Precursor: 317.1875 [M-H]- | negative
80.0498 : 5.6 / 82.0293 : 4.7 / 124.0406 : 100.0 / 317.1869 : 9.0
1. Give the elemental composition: C18H26N2O3
2. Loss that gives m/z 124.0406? C12H19NO
3. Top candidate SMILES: Cc1cc(O)cc(=O)n1CCC(=O)N1CC(C)(C)C2CCCC21
4. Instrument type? Bruker timsTOF Pro 2
5. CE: stepped 20/40/60 eV
6. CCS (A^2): 196.2
